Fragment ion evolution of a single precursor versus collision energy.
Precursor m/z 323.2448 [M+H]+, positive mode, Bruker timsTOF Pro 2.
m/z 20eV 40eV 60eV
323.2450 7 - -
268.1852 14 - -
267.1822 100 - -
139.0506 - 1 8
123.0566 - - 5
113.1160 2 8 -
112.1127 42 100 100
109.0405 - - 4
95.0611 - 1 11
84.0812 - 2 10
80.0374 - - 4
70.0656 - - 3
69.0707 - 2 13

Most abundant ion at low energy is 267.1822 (C13H23N4O2+); at high energy it is 112.1127 (C7H14N+).
Q: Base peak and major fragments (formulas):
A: 267.1822 C13H23N4O2+; 112.1127 C7H14N+; 95.0611 C5H7N2+; 69.0707 C5H9+
Q: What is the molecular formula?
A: C17H30N4O2
Q: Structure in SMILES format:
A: CC1CC(NCc2c(C(=O)OC(C)(C)C)cnn2C)CCN1C
Q: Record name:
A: tert-butyl 5-{[(1,2-dimethylpiperidin-4-yl)amino]methyl}-1-methyl-1H-pyrazole-4-carboxylate
